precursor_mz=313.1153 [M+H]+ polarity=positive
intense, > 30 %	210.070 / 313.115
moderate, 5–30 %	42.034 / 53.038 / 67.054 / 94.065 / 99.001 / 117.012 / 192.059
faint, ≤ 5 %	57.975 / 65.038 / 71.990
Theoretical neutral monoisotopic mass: 312.1079
Which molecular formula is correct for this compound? C13H20N4OS2
Formula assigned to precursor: C13H21N4OS2+
Report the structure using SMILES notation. n1nc(N2CCCC(C(=O)N3CCSCC3)C2)sc1C
Instrument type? Orbitrap ID-X, MSn scans merged into one pseudo-MS2
CE: NCE 20/30/40/60 merged
